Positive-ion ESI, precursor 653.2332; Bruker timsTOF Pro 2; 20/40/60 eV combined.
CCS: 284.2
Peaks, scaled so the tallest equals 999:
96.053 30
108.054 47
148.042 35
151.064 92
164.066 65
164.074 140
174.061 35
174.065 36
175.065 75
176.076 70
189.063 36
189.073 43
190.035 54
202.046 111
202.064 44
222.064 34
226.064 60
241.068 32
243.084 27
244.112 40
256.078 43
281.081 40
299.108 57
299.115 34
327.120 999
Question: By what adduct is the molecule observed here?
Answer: [2M+H]+
Question: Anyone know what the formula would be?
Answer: C15H14N6O3
Question: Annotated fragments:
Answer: 327.120 C15H15N6O3+; 174.065 C9H8N3O+; 108.054 C5H6N3+
Question: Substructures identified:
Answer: amide; benzene ring; pyrazole
Question: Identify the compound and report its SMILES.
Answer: Cn1cc(NC(=O)c2cn(-c3ccc4c(c3)OCCO4)nn2)cn1
